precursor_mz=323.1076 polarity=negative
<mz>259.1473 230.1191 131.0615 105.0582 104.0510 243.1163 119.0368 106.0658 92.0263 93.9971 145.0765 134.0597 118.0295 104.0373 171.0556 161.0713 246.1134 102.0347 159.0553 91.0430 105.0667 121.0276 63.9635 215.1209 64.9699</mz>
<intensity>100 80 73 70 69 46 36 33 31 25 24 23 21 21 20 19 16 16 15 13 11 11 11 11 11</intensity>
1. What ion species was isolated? [M-H]-
2. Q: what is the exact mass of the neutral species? 324.1144
3. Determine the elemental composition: C15H20N2O4S
4. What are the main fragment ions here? 230.1191 C14H16NO2-; 134.0597 C8H8NO-; 118.0295 C7H4NO-; 106.0658 C7H8N-; 105.0582 C7H7N-; 104.0510 C7H6N-; 93.9971 CH4NO2S-; 92.0263 C6H4O-
5. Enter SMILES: N(C)S(=O)(=O)c1ccc(C(=O)N2CCC3(CCOC3)C2)cc1
6. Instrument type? Bruker timsTOF Pro 2
7. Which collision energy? 60 eV
8. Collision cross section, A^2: 185.5
